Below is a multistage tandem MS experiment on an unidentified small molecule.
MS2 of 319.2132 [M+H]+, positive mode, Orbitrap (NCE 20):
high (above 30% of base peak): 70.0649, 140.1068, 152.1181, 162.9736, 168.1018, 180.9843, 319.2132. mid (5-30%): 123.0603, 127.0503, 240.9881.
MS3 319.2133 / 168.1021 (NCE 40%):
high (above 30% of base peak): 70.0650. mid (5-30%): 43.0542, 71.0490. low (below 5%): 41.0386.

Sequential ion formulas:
C17H27N4O2+, minus C8H13N3 gives C9H14NO2+
- Which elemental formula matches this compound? C17H26N4O2
- Connectivity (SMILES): C1CC(C(=O)N2CCC(c3nccn3C)C2)N(C(=O)CCC)C1
